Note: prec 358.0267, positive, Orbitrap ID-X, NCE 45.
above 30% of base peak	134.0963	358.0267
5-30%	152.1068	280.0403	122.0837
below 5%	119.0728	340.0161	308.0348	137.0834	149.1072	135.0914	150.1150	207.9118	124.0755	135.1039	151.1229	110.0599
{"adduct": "[M+H]+", "formula": "C15H14Cl3N3O", "fragments": "340.0161 C15H13Cl3N3+; 308.0348 C14H12Cl2N3O+; 280.0403 C13H12Cl2N3+; 134.0963 C9H12N+; 119.0728 C8H9N+", "neutral_losses": "H2O (water) to 340.0161", "groups": "amide, pyridine, aryl chloride", "smiles": "CC(C)c1nccc(C)c1NC(=O)c1cc(Cl)c(Cl)nc1Cl"}
